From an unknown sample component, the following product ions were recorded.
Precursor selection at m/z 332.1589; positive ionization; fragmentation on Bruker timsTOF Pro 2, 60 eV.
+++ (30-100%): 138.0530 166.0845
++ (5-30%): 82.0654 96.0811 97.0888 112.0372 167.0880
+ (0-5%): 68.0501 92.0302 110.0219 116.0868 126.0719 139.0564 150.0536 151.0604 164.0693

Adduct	[M+H]+
Neutral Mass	331.1508
Precursor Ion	C15H21F3N3O2+
Fragments	166.0845 C7H11F3N+, 138.0530 C5H7F3N+, 82.0654 C5H8N+
Formula	C15H20F3N3O2
Rdbe	6
Groups	amide; tertiary amine; piperidine; trifluoromethyl
Smiles	CN1CC(NC(=O)c2coc(CC3CC3)n2)CCC1C(F)(F)F
